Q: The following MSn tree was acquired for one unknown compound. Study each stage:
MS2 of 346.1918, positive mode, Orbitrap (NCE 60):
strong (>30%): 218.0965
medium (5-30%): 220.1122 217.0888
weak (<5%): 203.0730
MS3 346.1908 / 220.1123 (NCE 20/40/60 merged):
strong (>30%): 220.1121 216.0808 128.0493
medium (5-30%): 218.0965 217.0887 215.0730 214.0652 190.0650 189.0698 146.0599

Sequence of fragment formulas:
C22H24N3O+, minus C6H10N2O gives C16H14N+
What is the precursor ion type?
[M+H]+
Formula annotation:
C22H23N3O
Structural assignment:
c1(C(=O)N2CCN(C)CC2)cc(-c2cccc(C)c2)nc2ccccc12
Can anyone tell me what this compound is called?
2-(3-methylphenyl)-4-[(4-methyl-1-piperazinyl)carbonyl]quinoline
